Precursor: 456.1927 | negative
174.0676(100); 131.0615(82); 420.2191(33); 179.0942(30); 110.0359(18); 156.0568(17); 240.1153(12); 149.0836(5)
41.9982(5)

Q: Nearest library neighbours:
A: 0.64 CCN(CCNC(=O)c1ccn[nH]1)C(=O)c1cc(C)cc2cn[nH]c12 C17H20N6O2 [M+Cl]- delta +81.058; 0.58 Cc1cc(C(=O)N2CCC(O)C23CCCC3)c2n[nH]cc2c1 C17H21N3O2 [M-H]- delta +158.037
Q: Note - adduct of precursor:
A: [M+Cl]-
Q: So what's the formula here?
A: C22H27N7O2
Q: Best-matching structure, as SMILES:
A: C1(NC(=O)c2cccc3[nH]c(C)nc23)CCCN(c2cc(N3CCOCC3)ncn2)C1
Q: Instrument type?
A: Orbitrap ID-X
Q: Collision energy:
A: NCE 60
